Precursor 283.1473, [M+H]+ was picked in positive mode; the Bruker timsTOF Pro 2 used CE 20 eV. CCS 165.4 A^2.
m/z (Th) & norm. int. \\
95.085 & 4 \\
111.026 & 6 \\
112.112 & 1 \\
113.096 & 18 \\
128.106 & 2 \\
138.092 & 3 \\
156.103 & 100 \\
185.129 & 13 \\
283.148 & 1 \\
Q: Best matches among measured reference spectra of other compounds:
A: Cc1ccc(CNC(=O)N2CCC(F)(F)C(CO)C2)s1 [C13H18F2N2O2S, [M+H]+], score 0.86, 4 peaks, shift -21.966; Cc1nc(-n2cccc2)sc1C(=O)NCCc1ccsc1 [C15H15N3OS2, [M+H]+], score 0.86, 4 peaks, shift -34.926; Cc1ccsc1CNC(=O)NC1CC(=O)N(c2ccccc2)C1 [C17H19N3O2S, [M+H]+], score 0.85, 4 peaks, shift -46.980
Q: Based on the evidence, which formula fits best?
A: C14H22N2O2S
Q: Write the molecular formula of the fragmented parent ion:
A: C14H23N2O2S+
Q: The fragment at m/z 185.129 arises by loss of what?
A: C5H6S
Q: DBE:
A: 5
Q: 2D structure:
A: Cc1ccsc1CNC(=O)N1CCC(CCCO)C1
